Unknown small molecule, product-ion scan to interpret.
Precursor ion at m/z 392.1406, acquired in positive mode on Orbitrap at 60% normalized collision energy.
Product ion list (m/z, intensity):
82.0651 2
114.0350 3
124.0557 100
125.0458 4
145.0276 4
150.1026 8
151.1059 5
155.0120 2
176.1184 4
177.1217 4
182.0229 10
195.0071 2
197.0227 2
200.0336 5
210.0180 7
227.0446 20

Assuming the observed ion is [M+H]+, M is 392.1406 - 1.0073 = 391.1333 Da.
Accurate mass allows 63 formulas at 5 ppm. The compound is C17H19ClFN7O (+2.5 ppm, 11 rings plus double bonds).
Which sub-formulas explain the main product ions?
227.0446 C7H8ClN6O+, loss of C10H12FN
210.0180 C7H5ClN5O+, loss of C10H15FN2
182.0229 C6H5ClN5+, loss of C11H15FN2O
145.0276 C4H6ClN4+, loss of C13H14FN3O
124.0557 C7H7FN+, loss of C10H13ClN6O
Rough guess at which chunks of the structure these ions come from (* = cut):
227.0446 *Nc1ncc(Cl)c(Nc2cc(O*)n[nH]2)n1
210.0180 *Oc1cc(Nc2nc(*)ncc2Cl)[nH]n1
145.0276 *Nc1ncc(Cl)c(N*)n1
124.0557 *C(C)c1ccc(F)cn1
Spectrum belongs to AZ-23 (C17H19ClFN7O); structure given as CC(C)Oc1cc(Nc2nc(NC(C)c3ccc(F)cn3)ncc2Cl)[nH]n1.
What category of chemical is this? Organoheterocyclic compounds > Diazines > Pyrimidines and pyrimidine derivatives
